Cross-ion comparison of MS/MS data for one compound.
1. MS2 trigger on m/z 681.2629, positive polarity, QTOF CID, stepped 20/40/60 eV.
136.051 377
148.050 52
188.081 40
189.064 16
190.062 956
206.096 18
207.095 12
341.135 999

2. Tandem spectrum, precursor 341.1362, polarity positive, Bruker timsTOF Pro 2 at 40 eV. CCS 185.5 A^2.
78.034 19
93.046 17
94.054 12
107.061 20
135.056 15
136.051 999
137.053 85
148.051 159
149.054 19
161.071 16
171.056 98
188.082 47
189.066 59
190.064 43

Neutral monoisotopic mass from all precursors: 340.1278 from 681.2629 as [2M+H]+; 340.1289 from 341.1362 as [M+H]+.
Give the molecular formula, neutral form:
C16H16N6O3
Which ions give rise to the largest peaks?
from the [M+H]+ precursor, 189.066 C10H9N2O2+; 188.082 C10H10N3O+; 171.056 C10H7N2O+; 148.051 C7H6N3O+; 136.051 C6H6N3O+
Structure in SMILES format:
C(=O)(CCn1nc2ccccn2c1=O)Nc1ccc(NC(N)=O)cc1
